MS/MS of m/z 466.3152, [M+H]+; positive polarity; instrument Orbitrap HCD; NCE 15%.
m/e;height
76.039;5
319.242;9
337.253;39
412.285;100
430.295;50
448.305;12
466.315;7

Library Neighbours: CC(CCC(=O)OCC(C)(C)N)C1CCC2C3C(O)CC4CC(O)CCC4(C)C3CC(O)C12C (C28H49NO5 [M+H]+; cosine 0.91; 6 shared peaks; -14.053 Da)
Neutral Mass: 465.3090
Formula: C26H43NO6
Neutral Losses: H2O (water) to 448.305, H4O2 (two waters) to 430.295
Class: Lipids and lipid-like molecules > Steroids and steroid derivatives > Bile acids, alcohols and derivatives
Smiles: CC(CCC(=O)NCC(=O)O)C1CCC2C3C(O)CC4CC(O)CCC4(C)C3CC(O)C12C
Name: Glycocholic acid
Main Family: Hominidae
